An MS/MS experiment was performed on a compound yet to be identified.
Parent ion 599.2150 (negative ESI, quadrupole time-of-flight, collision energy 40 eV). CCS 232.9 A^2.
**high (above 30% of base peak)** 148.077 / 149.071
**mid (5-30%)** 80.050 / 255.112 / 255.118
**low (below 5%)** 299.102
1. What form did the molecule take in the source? [2M-H]-
2. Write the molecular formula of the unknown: C16H16N2O4
3. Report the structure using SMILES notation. Cc1c[nH]cc1C(=O)N1CCOc2ccccc2C1C(=O)O
4. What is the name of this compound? 4-(4-methyl-1H-pyrrole-3-carbonyl)-2,3,4,5-tetrahydro-1,4-benzoxazepine-5-carboxylic acid
